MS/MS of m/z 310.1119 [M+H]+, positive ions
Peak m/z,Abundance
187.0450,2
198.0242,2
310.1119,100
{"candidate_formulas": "C8H16F5N5S (-0.1 ppm), C16H15N5S (-0.6 ppm), C14H17FN3O2P (+1.2 ppm), C12H18ClF2N3O2 (-3.0 ppm), C11H19NO9 (-4.4 ppm); 21 CHNOPSFCl formulas within 5 ppm", "formula": "C16H15N5S", "smiles": "Cc1cc(-c2nn3c(C(C)C)nnc3s2)c2ccccc2n1", "instrument": "Orbitrap ID-X", "collision_energy": "NCE 20"}
